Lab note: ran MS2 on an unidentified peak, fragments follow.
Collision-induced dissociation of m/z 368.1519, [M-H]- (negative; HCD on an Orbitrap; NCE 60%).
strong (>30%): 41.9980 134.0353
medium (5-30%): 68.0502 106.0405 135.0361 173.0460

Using [M-H]-, the arithmetic 368.1519 + 1.0073 gives 369.1592 Da for M.
Neutral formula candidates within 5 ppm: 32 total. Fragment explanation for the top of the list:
C22H19N5O +0.6 ppm, 96%
C14H23N7O3S +2.4 ppm, 96%
C19H20FN5O2 -2.5 ppm, 96%
C20H24N3O2P -3.9 ppm, 94%
C19H20FN5O2 and C22H19N5O explain the fragments about equally well. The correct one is C19H20FN5O2 (-2.5 ppm, RDBE 12).
Breaking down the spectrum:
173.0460 C8H5N4O-, loss of C11H14FNO
135.0361 C7H4FN2-, loss of C12H15N3O2
68.0502 C4H6N-, loss of C15H13FN4O2
Which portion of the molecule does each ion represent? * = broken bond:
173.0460 *CNc1ccc(-c2nc(*)no2)cn1
Compound: 5-[3-(4-FLUOROPHENYL)-1,2,4-OXADIAZOL-5-YL]-N-[2-(MORPHOLIN-4-YL)ETHYL]PYRIDIN-2-AMINE. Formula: C19H20FN5O2. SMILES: Fc1ccc(-c2noc(-c3ccc(NCCN4CCOCC4)nc3)n2)cc1.
